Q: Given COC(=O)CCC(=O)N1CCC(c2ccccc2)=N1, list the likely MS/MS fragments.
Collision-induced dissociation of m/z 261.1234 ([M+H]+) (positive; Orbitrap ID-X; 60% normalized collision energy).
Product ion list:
173.0709 47 C10H9N2O+
147.0915 45 C9H11N2+
130.0649 999 C9H8N+
118.0649 117 C8H8N+
115.0387 29 C5H7O3+
105.0444 159 C6H5N2+
95.0489 775
87.0438 70 C4H7O2+
84.0441 95 C4H6NO+
77.0383 198 C6H5+
56.0493 50 C3H6N+
55.0177 174 C3H3O+
53.0384 47
51.0228 22
